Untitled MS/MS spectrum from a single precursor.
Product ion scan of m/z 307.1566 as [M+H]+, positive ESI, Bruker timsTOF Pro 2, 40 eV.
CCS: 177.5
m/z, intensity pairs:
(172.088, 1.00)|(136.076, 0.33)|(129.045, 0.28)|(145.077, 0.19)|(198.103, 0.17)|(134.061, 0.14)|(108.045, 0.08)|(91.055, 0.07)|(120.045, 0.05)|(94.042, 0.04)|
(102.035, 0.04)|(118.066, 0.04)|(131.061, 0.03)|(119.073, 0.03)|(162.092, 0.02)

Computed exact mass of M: 306.1481. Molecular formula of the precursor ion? C18H19N4O+. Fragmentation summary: 198.103 C12H12N3+; 172.088 C10H10N3+; 145.077 C9H9N2+; 136.076 C8H10NO+; 134.061 C8H8NO+; 129.045 C8H5N2+; 120.045 C7H6NO+; 108.045 C6H6NO+. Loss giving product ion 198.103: C6H7NO. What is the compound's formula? C18H18N4O. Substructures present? phenol; aniline nitrogen; benzene ring; piperazine. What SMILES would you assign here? Oc1ccc(N2CCN(c3cnc4ccccc4n3)CC2)cc1.
